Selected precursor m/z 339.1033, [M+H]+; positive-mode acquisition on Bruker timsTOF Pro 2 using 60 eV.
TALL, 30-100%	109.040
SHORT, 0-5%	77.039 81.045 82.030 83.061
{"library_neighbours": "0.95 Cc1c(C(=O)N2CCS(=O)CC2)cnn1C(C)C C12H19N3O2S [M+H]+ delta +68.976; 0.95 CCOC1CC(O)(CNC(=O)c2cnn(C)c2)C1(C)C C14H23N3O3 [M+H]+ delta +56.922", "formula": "C16H14N6OS", "fragments": "109.040 C5H5N2O+", "smiles": "CSc1nn(-c2ccccc2)c(NC(=O)c2ccnn2C)c1C#N"}
